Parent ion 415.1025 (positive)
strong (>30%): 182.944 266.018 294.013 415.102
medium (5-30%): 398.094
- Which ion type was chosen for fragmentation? [M+H]+
- Neutral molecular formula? C21H23BrN2O2
- Fragmentation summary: 294.013 C13H13BrNO2+, 266.018 C12H13BrNO+, 182.944 C7H4BrO+
- Tentative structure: CCc1ccc(NC(=O)C2CCN(C(=O)c3ccc(Br)cc3)CC2)cc1
- MS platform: Bruker timsTOF Pro 2
- CE: 20 eV
- Collision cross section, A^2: 198.7
